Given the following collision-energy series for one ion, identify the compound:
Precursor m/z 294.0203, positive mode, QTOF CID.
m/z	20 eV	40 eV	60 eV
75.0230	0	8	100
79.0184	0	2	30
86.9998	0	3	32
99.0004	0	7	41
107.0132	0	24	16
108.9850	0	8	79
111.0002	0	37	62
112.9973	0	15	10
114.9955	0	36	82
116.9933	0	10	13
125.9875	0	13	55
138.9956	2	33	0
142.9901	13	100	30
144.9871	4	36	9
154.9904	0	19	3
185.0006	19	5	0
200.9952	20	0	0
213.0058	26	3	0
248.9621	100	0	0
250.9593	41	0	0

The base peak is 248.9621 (C8H6ClO5S+) when the collision energy is low and 75.0230 (C6H3+) when it is high.
Adduct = [M+H]+
Formula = C10H12ClNO5S
Smiles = CCNS(=O)(=O)c1ccc(OCC(=O)O)c(Cl)c1
